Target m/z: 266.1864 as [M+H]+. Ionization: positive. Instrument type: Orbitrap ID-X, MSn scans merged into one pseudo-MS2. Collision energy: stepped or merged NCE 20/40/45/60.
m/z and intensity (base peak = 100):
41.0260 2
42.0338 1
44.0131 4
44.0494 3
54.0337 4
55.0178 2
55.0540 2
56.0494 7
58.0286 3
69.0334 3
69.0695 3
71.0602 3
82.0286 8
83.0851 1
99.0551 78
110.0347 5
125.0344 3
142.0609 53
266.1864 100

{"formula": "C14H23N3O2", "smiles": "CCC(NC(=O)c1cc(=O)[nH]n1C)C1CCCCC1"}
